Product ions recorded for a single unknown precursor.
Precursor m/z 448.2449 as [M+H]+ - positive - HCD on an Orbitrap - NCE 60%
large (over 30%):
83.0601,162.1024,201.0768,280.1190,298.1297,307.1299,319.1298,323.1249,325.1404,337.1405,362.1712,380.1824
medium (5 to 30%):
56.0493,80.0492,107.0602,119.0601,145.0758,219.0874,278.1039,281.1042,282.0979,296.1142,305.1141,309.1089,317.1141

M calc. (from [M+H]+): 448.2449 - 1.0073 = 447.2376 Da
We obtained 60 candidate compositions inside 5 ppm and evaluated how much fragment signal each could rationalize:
C21H33ClF3N5 -0.1 ppm, 89%
C24H37N3OS2 -0.4 ppm, 95%
C20H34FN3O7 -1.0 ppm, 93%
C24H29N7O2 -1.5 ppm, 99%
C13H34FN9O5S -2.6 ppm, 69%
The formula C24H29N7O2 best accounts for the observed fragments, at -1.5 ppm and RDBE 14.
Taking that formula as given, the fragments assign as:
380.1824 C19H22N7O2+, loss of C5H8
319.1298 C17H15N6O+, loss of C7H15NO
201.0768 C10H9N4O+, loss of C14H21N3O
162.1024 C9H12N3+, loss of C15H18N4O2
83.0601 C4H7N2+, loss of C20H23N5O2
The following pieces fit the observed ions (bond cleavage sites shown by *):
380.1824 *n1c(=O)c(C(C)=O)c(C)c2cnc(Nc3ccc(N4CCNCC4)cn3)nc21
162.1024 *c1ccc(N2CCNCC2)cn1
83.0601 *N1CCNCC1
Structure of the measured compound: Palbociclib, C24H29N7O2, CC(=O)c1c(C)c2cnc(Nc3ccc(N4CCNCC4)cn3)nc2n(C2CCCC2)c1=O.
Compound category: Piperazines
